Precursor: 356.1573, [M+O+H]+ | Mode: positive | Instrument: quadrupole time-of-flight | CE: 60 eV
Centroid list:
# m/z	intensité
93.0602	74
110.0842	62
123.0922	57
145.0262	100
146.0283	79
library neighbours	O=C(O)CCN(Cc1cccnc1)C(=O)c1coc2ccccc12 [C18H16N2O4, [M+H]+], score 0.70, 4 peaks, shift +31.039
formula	C17H20F3N3O
smiles	COC1CC(c2nc(C)c(C)[nH]2)N(Cc2cc(F)c(F)cc2F)C1
